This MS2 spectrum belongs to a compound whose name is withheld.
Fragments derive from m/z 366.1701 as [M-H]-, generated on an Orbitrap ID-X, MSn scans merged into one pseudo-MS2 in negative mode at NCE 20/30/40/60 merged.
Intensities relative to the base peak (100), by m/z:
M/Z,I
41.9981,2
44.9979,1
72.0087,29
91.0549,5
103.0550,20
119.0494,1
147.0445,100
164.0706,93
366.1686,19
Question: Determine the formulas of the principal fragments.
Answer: 164.0706 C9H10NO2-, 147.0445 C9H7O2-, 103.0550 C8H7-, 91.0549 C7H7-, 72.0087 C2H2NO2-
Question: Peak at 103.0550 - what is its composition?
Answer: C8H7-
Question: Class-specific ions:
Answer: 41.9981 = cyanate
Question: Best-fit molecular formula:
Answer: C22H25NO4
Question: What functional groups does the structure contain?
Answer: carboxylic acid; amide; benzene ring
Question: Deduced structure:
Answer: CC1(C)CCc2cc(CC(=O)NC(Cc3ccccc3)C(=O)O)ccc2O1
